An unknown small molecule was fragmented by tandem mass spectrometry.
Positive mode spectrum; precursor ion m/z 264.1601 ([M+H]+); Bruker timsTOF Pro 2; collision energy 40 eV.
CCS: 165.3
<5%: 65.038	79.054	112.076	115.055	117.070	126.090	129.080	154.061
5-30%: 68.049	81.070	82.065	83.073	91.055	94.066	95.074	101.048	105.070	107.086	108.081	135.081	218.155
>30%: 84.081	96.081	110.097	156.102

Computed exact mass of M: 263.1521. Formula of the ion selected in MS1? C15H22NO3+. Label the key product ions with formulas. 156.102 C8H14NO2+; 110.097 C7H12N+; 96.081 C6H10N+. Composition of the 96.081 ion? C6H10N+. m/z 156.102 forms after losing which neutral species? C7H8O. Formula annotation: C15H21NO3. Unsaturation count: 6. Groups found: carboxylic acid; tertiary amine; benzene ring; pyrrolidine. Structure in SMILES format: CC1(C(=O)O)CCN(CCOc2cccc(C)c2)C1.
